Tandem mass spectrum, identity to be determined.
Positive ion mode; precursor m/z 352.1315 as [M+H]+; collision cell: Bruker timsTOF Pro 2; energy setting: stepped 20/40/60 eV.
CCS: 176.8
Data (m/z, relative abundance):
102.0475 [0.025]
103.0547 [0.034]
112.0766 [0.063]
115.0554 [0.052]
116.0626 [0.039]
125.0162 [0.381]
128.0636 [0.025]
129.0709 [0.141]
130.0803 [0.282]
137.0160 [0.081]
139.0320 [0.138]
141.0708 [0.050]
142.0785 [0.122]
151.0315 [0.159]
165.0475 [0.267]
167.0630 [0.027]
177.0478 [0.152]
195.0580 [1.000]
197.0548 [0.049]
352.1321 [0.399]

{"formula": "C18H22ClNO4", "smiles": "O=C(O)C1CCN(C(=O)C2(c3cccc(Cl)c3)CCOCC2)CC1", "name": "1-[4-(3-chlorophenyl)oxane-4-carbonyl]piperidine-4-carboxylic acid"}
